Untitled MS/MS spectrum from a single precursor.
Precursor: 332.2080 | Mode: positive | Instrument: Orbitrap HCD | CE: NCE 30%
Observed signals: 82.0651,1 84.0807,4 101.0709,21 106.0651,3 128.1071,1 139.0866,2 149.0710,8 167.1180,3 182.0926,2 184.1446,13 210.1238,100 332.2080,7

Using [M+H]+, the arithmetic 332.2080 - 1.0073 gives 331.2007 Da for M.
Only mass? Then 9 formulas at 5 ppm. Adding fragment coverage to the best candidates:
C17H25N5O2 -0.3 ppm, 100%
C12H28F3N5S -3.1 ppm, 67%
C14H26FN5O3 -3.8 ppm, 95%
The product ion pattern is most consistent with C17H25N5O2 (mass error -0.3 ppm, RDBE 8).
Fragment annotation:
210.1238 C10H16N3O2+, loss of C7H10N2
184.1446 C9H18N3O+, loss of C8H8N2O
149.0710 C8H9N2O+, loss of C9H17N3O
106.0651 C7H8N+, loss of C10H18N4O2
101.0709 C4H9N2O+, loss of C13H17N3O
84.0807 C5H10N+, loss of C12H16N4O2; tetrahydropyridinium (piperidine type)
Structural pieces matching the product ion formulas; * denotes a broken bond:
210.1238 *C(=O)N1CCC(N2CCCNC2=O)CC1
184.1446 *N1CCC(N2CCCNC2=O)CC1
149.0710 *C(=O)NCc1cccnc1C
106.0651 *Cc1cccnc1C
In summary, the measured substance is Cc1ncccc1CNC(=O)N1CCC(N2CCCNC2=O)CC1, of composition C17H25N5O2.
